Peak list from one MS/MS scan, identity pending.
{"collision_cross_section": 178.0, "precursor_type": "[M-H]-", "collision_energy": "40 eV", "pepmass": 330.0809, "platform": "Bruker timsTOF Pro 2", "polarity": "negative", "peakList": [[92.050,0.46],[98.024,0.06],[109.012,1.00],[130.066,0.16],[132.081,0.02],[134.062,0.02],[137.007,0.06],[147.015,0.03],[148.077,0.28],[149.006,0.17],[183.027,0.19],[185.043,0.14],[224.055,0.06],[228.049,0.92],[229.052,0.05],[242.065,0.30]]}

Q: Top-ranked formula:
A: C17H17NO4S
Q: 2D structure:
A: CC(O)(CNC(=O)c1ccccc1Sc1ccccc1)C(=O)O
